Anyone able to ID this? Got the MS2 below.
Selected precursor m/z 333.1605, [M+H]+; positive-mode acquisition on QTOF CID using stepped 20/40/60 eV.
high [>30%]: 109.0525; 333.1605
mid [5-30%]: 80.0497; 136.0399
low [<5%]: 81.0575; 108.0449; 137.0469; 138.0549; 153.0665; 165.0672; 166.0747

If [M+H]+ is correct, the neutral compound is 333.1605 - 1.0073 = 332.1532 Da.
Formula: C21H20N2O2, +2.2 ppm, RDBE 13 (one of 52 candidates at 10 ppm).
Fragment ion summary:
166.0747 C8H10N2O2+, loss of C13H11
165.0672 C8H9N2O2+, loss of C13H12
153.0665 C7H9N2O2+, loss of C14H12
137.0469 C7H7NO2+, loss of C14H14N
136.0399 C7H6NO2+, loss of C14H15N
109.0525 C6H7NO+, loss of C15H14NO
108.0449 C6H6NO+, loss of C15H15NO
81.0575 C5H7N+, loss of C16H14NO2
80.0497 C5H6N+, loss of C16H15NO2
The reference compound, Cn1cc(C(=O)NCC(c2ccccc2)c2ccccc2)ccc1=O, has the formula C21H20N2O2.
